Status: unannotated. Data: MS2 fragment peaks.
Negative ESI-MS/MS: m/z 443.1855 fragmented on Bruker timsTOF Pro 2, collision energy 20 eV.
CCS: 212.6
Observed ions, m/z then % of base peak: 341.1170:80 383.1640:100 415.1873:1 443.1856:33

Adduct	[M+CH3COO]-
Fragments	383.1640 C18H27N2O5S-, 341.1170 C15H21N2O5S-
Formula	C18H28N2O5S
Groups	ester; methoxy; tertiary amine; sulfonamide; benzene ring; morpholine
Name	methyl 4-methyl-3-({[4-(2-methylpropyl)morpholin-2-yl]methyl}sulfamoyl)benzoate
Smiles	COC(=O)c1ccc(C)c(S(=O)(=O)NCC2CN(CC(C)C)CCO2)c1
